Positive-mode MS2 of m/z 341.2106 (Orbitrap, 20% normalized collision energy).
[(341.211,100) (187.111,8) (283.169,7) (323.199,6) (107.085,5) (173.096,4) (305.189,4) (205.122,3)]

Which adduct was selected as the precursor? [M+H-H2O]+
Based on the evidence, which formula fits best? C22H30O4
Main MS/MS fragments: 323.199 C22H27O2+, 283.169 C19H23O2+, 187.111 C13H15O+
Which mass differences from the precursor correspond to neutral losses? H2O (water) to 323.199
Predicted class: Androstane steroids
Groups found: carboxylic acid, ketone, alcohol, steroid-type tetracycle
Canonical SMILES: CC12CCC(=O)C=C1C=CC1C2CCC2(C)C1CCC2(O)CCC(=O)O
Identified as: Canrenoic acid
